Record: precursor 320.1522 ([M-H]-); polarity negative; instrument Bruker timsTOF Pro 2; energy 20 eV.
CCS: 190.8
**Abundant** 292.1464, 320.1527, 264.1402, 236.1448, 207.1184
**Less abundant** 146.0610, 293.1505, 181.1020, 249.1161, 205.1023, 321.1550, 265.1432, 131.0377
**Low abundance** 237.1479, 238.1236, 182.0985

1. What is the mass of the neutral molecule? 321.1590
2. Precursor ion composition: C18H18N5O-
3. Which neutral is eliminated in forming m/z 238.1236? C2H2N4
4. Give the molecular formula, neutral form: C18H19N5O
5. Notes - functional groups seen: amide; benzene ring
6. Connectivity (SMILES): Cc1ccc(CN(C)C(=O)c2ccc(-c3nnn[nH]3)cc2)c(C)c1
